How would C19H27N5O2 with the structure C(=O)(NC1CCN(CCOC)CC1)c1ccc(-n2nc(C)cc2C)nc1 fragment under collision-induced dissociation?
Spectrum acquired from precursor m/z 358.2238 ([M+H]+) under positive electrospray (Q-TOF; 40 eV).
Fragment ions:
200.082:999[C11H10N3O+] 142.123:214[C8H16NO+] 95.061:119[C5H7N2+] 110.097:46[C7H12N+] 88.076:34[C4H10NO+] 283.156:32[C16H19N4O+] 84.081:29[C5H10N+] 140.107:21[C8H14NO+] 114.091:21[C6H12NO+]
CCS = 197.6
